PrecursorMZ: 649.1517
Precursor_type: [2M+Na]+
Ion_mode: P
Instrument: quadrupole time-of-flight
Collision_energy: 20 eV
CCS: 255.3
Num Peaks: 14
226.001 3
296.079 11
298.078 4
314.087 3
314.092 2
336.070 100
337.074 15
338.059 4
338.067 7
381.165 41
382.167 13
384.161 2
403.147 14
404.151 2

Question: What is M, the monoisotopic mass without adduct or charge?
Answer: 313.0806
Question: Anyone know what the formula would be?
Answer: C14H19NO3S2
Question: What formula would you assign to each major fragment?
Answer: 336.070 C14H19NNaO3S2+
Question: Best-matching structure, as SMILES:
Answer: CC(C)C(C)(O)CNS(=O)(=O)c1cc2ccccc2s1
